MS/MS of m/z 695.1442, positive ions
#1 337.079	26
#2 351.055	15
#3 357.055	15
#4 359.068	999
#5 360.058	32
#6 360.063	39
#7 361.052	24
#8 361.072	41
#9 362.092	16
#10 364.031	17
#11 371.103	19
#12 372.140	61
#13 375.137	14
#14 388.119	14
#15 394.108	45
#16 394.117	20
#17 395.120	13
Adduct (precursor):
[2M+Na]+
Monoisotopic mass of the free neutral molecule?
336.0780
Formula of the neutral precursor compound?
C15H16N2O5S
Can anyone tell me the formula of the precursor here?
C30H32N4NaO10S2+
MS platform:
Bruker timsTOF Pro 2
Energy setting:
20 eV
Collision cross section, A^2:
248.6
